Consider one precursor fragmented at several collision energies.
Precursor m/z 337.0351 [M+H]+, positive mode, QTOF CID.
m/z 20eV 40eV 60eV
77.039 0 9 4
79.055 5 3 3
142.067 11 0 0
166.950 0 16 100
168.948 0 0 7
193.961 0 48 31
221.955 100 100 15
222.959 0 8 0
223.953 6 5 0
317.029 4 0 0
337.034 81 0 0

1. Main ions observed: 221.955 C9H5BrNO+; 193.961 C8H5BrN+; 142.067 C7H9FNO+
2. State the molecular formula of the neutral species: C15H14BrFN2O
3. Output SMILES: O=C(c1cc2ccc(Br)cc2[nH]1)N1CC(F)(C2CC2)C1
4. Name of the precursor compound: 6-bromo-2-(3-cyclopropyl-3-fluoroazetidine-1-carbonyl)-1H-indole
